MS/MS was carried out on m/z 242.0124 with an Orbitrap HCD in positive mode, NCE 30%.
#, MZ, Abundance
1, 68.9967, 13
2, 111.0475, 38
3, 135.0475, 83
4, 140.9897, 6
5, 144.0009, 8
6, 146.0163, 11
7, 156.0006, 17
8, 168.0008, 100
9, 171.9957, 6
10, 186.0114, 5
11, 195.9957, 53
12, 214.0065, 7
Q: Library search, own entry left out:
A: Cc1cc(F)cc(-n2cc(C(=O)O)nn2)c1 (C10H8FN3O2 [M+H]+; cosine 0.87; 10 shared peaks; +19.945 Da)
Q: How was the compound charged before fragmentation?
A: [M+H]+
Q: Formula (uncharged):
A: C9H5ClFN3O2
Q: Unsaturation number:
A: 8
Q: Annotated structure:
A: O=C(O)c1cn(-c2cccc(Cl)c2F)nn1
